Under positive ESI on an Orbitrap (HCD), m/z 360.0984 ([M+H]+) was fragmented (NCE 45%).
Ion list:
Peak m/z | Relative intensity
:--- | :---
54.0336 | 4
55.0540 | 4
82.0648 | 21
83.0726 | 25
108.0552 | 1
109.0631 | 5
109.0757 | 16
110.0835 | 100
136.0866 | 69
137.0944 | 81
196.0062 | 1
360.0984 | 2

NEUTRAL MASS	359.0915
PRECURSOR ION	C15H17F3N3O2S+
FORMULA	C15H16F3N3O2S
SMILES	O=S(=O)(Nc1cnn2c1CCCC2)c1ccc(CC(F)(F)F)cc1
